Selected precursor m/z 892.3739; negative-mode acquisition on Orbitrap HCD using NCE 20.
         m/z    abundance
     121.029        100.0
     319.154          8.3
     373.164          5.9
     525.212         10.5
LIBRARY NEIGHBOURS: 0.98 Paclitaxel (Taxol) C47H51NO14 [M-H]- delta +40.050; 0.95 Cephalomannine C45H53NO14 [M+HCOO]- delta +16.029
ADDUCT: [M+HCOO]-
FORMULA: C46H57NO14
PRECURSOR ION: C47H58NO16-
FRAGMENTS: 525.212 C29H33O9-, 319.154 C18H23O5-, 121.029 C7H5O2-
CLASS: Lipids and lipid-like molecules > Prenol lipids
SMILES: CC(=O)OC1C(=O)C2(C)C(O)CC3OCC3(OC(C)=O)C2C(OC(=O)c2ccccc2)C2(O)CC(OC(=O)C(O)C(NC(=O)CCCCC)c3ccccc3)C(C)=C1C2(C)C
NAME: Taxol C
MAIN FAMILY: Taxaceae
